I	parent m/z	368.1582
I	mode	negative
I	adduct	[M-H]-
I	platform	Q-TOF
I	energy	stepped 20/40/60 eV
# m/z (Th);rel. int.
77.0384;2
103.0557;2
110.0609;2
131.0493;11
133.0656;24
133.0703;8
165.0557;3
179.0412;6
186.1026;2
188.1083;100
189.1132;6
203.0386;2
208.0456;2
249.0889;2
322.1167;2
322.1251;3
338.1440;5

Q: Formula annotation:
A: C21H21F2N3O
Q: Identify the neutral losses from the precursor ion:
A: CH2O (formaldehyde) to 338.1440
Q: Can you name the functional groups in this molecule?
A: alcohol; benzene ring; piperidine; pyrimidine
Q: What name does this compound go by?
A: [(3R,4R)-1-[2-(difluoromethyl)quinazolin-4-yl]-4-phenylpiperidin-3-yl]methanol
Q: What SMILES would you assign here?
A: n1c(C(F)F)nc(N2CCC(c3ccccc3)C(CO)C2)c2ccccc12
